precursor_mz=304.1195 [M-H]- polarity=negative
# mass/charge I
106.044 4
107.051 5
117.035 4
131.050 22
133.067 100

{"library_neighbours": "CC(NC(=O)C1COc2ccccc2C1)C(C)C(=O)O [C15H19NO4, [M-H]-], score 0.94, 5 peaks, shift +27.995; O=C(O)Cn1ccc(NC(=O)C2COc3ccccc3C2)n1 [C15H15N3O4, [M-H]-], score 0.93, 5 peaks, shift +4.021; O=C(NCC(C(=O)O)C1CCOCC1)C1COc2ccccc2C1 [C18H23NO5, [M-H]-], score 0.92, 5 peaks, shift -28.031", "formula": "C16H19NO5", "fragments": "133.067 C9H9O-; 131.050 C9H7O-; 117.035 C8H5O-; 107.051 C7H7O-; 106.044 C7H6O-", "smiles": "O=C(O)CC1CN(C(=O)C2COc3ccccc3C2)CCO1", "instrument": "Bruker timsTOF Pro 2", "collision_energy": "60 eV", "ccs": "173.5"}
